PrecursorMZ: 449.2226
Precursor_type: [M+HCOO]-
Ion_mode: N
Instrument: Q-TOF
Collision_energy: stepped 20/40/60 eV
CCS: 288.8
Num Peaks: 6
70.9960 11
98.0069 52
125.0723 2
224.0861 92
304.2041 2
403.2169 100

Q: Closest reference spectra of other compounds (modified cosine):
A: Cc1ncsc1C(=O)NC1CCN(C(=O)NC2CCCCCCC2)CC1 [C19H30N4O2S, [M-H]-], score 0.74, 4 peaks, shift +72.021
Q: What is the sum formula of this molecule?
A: C21H32N4O2S
Q: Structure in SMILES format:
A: Cc1ncsc1C(=O)NC1CCN(C(=O)NC2CCC3CCCCC3C2)CC1
